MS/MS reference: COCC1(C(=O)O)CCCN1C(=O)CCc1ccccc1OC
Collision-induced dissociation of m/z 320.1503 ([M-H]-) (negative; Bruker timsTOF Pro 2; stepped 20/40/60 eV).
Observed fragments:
80.051: 2 <C5H6N->, 82.066: 8 <C5H8N->, 118.040: 3, 133.065: 3 <C9H9O->, 146.038: 31 <C9H6O2->, 158.082: 56 <C7H12NO3->, 161.061: 100 <C10H9O2->, 212.108: 10 <C14H14NO->, 244.135: 31 <C15H18NO2->, 320.151: 30 <C17H22NO5->
